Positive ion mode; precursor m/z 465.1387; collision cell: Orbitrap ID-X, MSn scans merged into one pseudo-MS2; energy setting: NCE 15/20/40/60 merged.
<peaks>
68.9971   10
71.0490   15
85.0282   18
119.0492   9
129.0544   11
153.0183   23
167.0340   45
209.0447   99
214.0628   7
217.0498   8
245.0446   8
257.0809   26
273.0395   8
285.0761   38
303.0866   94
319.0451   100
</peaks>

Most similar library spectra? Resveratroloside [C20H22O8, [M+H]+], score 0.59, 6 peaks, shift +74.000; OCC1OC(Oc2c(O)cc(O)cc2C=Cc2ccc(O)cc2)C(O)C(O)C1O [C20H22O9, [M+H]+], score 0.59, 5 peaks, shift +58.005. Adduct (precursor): [M+H]+. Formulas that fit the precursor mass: C16H31ClFN2O6PS (+0.3 ppm), C22H24O11 (-0.9 ppm), C15H29FN2O9S2 (+3.4 ppm), C12H24ClF6N6O2P (+5.0 ppm); 177 CHNOPSFCl formulas within 5 ppm. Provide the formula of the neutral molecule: C22H24O11. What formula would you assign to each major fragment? 303.0866 C16H15O6+; 209.0447 C10H9O5+; 167.0340 C8H7O4+. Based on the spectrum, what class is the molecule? Organic oxygen compounds > Organooxygen compounds > Carbohydrates and carbohydrate conjugates. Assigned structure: C1(O)(c2cc(=O)c3c(O)cc(OC)cc3o2)C=CC(OC2OC(CO)C(O)C(O)C2O)C=C1.
